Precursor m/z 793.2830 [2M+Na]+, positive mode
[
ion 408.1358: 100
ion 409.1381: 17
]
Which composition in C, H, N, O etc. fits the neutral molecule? C20H23N3O3S
Instrument: Bruker timsTOF Pro 2
Energy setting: 20/40/60 eV combined
Collision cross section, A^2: 284.9
